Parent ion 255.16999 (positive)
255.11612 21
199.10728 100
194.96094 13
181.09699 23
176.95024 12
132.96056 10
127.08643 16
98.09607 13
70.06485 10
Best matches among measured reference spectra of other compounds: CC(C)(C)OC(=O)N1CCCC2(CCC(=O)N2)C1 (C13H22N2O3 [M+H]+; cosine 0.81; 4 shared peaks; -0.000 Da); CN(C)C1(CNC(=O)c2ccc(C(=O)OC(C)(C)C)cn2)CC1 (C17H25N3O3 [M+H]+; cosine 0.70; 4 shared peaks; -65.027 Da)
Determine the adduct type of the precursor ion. [M+H]+
MONOISOTOPIC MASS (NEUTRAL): 254.1630
Formulas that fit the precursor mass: C11H24F2N2S (-0.4 ppm), C13H22N2O3 (-1.3 ppm), C8H23ClN6O (+2.1 ppm); 4 CHNOPSFCl formulas within 5 ppm
Formula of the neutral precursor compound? C13H22N2O3
Annotate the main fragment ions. 199.10728 C9H15N2O3+, 181.09699 C9H13N2O2+, 127.08643 C6H11N2O+
Mass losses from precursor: C4H8 (butene) to 199.10728
Key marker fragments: 70.06485 = pyrrolinium (proline/pyrrolidine immonium)
Total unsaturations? 4
What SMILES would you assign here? CC(C)(C)OC(=O)N1CCCC2(CNC(=O)C2)C1
Instrument: Orbitrap ID-X
Which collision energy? NCE 20/30/60 merged
